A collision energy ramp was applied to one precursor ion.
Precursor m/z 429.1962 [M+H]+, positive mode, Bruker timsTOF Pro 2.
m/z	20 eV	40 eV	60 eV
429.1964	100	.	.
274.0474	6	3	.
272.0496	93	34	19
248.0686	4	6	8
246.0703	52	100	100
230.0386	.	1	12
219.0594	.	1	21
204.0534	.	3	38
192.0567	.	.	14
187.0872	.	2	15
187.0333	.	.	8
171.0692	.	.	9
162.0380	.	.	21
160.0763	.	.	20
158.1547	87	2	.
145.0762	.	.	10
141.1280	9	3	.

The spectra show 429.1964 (C22H29N4O3S+) as the strongest signal at low energy, with 246.0703 (C12H12N3OS+) taking its place at high energy.
Neutral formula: C22H28N4O3S
Compound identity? 1-[2-methyl-2-(oxan-4-yl)propyl]-3-[4-(2-oxo-1,2,3,4-tetrahydroquinolin-6-yl)-1,3-thiazol-2-yl]urea
Any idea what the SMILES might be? CC(C)(CNC(=O)Nc1nc(-c2ccc3c(c2)CCC(=O)N3)cs1)C1CCOCC1
